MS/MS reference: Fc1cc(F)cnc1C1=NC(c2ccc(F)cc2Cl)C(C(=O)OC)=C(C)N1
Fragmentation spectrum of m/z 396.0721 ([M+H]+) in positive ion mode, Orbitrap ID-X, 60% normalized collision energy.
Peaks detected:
strong (>30%): 155.0058 160.0555 [C10H7FN+] 160.0686 161.0635 [C10H8FN+] 183.0010 188.0508 [C11H7FNO+]
medium (5-30%): 133.0446 141.0258 [C6H3F2N2+] 146.0526 159.0604 [C11H8F+] 173.0167 178.0665 180.0138 196.0324 [C10H8ClFN+] 207.0020 224.0279
